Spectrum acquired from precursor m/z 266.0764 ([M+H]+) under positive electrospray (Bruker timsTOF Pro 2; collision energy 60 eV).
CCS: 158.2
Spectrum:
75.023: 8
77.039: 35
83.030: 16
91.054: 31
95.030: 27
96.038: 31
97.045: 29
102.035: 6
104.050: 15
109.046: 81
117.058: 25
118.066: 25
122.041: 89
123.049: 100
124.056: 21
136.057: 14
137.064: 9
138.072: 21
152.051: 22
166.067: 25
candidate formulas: C12H12FN3OS (+2.3 ppm), C11H11N3O5 (-2.8 ppm), C7H7F4N7 (-3.0 ppm), C17H9F2N (-4.5 ppm), C9H16NO6P (-9.1 ppm); 27 CHNOPSFCl formulas within 10 ppm
formula: C12H12FN3OS
smiles: CN(C)c1ccc(C(=O)Nc2nccs2)cc1F
name: 4-(dimethylamino)-3-fluoro-N-(1,3-thiazol-2-yl)benzamide
